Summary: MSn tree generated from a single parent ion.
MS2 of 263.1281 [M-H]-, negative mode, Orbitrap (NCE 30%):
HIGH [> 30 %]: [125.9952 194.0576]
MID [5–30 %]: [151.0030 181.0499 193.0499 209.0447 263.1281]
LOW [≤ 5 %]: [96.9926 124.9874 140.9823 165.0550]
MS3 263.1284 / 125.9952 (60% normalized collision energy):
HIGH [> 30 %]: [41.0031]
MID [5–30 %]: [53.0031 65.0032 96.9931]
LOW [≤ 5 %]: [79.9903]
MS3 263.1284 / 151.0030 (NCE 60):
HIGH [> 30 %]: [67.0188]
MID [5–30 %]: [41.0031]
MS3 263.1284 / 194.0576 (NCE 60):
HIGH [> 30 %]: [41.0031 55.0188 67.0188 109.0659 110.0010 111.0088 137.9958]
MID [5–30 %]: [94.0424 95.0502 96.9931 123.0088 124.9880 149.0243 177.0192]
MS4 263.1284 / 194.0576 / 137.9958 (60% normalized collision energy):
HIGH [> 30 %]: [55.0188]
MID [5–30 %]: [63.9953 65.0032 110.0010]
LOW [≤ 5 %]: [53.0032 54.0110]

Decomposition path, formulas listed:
C15H19O4-, minus C10H17 gives C5H2O4-
C15H19O4-, minus C8H16 gives C7H3O4-
C15H19O4-, minus C5H9 gives C10H10O4-, minus C4H8 gives C6H2O4-
1. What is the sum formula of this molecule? C15H20O4
2. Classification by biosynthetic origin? Terpenoids > Meroterpenoids
3. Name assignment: hulupinic acid
4. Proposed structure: CC(C)=CCC1(CC=C(C)C)C(=O)C(O)=C(O)C1=O
